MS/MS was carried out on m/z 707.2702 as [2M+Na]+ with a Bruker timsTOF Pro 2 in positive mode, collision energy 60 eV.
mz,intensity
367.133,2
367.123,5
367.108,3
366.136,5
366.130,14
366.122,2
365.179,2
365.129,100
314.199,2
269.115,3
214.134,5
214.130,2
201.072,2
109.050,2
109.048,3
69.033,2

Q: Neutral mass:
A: 342.1402
Q: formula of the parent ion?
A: C38H44N4NaO4S2+
Q: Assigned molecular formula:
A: C19H22N2O2S
Q: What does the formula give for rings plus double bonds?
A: 10
Q: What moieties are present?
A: amide, methoxy, benzene ring, thiazole
Q: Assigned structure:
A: COCc1nc(C)c(C(=O)NCC2C3CCc4ccccc4C32)s1
